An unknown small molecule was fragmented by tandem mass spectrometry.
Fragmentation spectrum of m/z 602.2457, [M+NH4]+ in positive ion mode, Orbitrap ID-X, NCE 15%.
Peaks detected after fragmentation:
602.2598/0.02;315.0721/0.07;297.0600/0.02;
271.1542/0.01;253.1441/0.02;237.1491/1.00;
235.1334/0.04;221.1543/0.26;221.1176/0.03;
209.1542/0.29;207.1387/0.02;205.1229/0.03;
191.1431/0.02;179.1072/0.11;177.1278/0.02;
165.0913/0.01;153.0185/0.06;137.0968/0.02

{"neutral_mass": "584.2105", "precursor_ion": "C27H40NO14+", "fragments": "237.1491 C14H21O3+; 221.1543 C14H21O2+; 209.1542 C13H21O2+", "formula": "C27H36O14", "rdbe": "10", "class": "Benzenoids > Benzene and substituted derivatives > Benzoic acids and derivatives", "groups": "ester, ketone, phenol, alcohol, glycoside, benzene ring", "smiles": "CC(C)(O)C=C1C(=O)C(C)(C)C(=O)C(C)(C)C1(O)OC1OC(COC(=O)c2cc(O)c(O)c(O)c2)C(O)C(O)C1O"}
